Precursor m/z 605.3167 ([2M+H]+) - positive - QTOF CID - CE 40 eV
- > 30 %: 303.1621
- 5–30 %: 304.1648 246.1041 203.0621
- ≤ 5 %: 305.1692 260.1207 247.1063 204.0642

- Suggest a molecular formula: C16H19FN4O
- SMILES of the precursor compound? Cc1cc(C(=O)N2CCNC(C)C2)nn1-c1ccc(F)cc1
- Molecule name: (3R)-1-[1-(4-fluorophenyl)-5-methyl-1H-pyrazole-3-carbonyl]-3-methylpiperazine
